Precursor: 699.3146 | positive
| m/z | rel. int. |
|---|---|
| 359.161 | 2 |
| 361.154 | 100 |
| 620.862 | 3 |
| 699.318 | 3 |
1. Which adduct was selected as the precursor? [2M+Na]+
2. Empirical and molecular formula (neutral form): C20H22N2O3
3. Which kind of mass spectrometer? Bruker timsTOF Pro 2
4. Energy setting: 20 eV
5. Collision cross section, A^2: 258.5
